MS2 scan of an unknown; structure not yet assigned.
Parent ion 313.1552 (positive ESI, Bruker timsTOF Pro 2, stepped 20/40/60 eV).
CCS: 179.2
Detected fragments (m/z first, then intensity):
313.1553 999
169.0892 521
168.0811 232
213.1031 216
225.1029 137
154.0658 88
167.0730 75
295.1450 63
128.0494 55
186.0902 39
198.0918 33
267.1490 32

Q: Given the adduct [M+H]+, what is the neutral mass? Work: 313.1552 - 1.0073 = 312.1479 Da.
37 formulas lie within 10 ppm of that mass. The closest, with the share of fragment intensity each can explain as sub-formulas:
C9H22FN6O3P +1.3 ppm, 91%
C18H20N2O3 +1.7 ppm, 97%
C10H24N4O5S +3.8 ppm, 97%
C9H25N6O2PS -5.8 ppm, 82%
C11H17FN8O2 +6.6 ppm, 94%
Coverage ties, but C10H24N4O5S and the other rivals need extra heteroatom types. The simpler C18H20N2O3 is right (+1.7 ppm; RDBE 10).
Product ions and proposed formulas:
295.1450 C18H19N2O2+, loss of water (H2O)
225.1029 C14H13N2O+, loss of C4H8O2
213.1031 C13H13N2O+, loss of C5H8O2
169.0892 C12H11N+, loss of C6H10NO3
168.0811 C12H10N+, loss of C6H11NO3
167.0730 C12H9N+, loss of C6H12NO3
154.0658 C11H8N+, loss of C7H13NO3
Conclusion: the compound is C1OCCC1(O)CNC(=O)c1cc(C2CC2)nc2ccccc12, formula C18H20N2O3.
